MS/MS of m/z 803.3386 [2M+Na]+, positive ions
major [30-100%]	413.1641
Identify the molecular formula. C24H23FN2O2. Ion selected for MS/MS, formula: C48H46F2N4NaO4+. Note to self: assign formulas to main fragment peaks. 413.1641 C24H23FN2NaO2+. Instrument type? Bruker timsTOF Pro 2. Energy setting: 40 eV. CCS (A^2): 270.6.
